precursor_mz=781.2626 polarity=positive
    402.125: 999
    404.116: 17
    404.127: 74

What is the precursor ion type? [2M+Na]+
What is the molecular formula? C21H21N3O2S
Which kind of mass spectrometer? Bruker timsTOF Pro 2
Which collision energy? 20 eV
Collision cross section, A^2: 268.0
